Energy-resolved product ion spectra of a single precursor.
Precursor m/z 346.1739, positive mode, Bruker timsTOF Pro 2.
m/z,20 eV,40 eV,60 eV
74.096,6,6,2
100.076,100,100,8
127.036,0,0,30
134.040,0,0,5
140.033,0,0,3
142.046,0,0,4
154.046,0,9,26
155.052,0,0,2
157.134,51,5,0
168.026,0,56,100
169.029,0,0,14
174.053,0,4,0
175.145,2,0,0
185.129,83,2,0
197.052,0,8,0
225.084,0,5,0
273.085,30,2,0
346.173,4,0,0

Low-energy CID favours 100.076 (C5H10NO+), whereas high-energy CID favours 168.026 (C8H4F2NO+).
Adduct	[M+H]+
Fragments	273.085 C12H12F3N2O2+; 185.129 C9H17N2O2+; 168.026 C8H4F2NO+; 157.134 C8H17N2O+; 154.046 C8H6F2N+; 127.036 C7H5F2+; 100.076 C5H10NO+
Formula	C16H22F3N3O2
Name	2-{ethyl[methyl(propan-2-yl)carbamoyl]amino}-N-[2-(trifluoromethyl)phenyl]acetamide
Smiles	CCN(CC(=O)Nc1ccccc1C(F)(F)F)C(=O)N(C)C(C)C
